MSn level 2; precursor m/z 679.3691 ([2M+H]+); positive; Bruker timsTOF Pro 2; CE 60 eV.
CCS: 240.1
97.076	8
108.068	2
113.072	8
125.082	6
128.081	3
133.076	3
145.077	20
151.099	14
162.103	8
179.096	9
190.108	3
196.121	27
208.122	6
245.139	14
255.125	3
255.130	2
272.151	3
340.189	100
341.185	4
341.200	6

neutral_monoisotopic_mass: 339.1808. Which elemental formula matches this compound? C17H21N7O. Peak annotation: 340.189 C17H22N7O+; 245.139 C13H17N4O+; 196.121 C8H14N5O+; 151.099 C7H11N4+; 145.077 C9H9N2+. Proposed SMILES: Cc1nnc2n1CC(C(=O)NCCc1nc3ccccc3[nH]1)N(C)C2.
